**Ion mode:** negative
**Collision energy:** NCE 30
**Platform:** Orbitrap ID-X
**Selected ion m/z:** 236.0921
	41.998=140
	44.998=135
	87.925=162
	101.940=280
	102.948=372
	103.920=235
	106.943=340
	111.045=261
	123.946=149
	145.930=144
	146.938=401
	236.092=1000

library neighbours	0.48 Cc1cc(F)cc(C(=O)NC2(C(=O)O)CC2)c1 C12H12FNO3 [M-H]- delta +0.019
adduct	[M-H]-
neutral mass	237.1001
candidate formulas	C7H16ClN5O2 (+0.5 ppm), C10H17F2NOS (-2.2 ppm), C12H15NO4 (-3.1 ppm); 5 CHNOPSFCl formulas within 5 ppm
formula	C12H15NO4
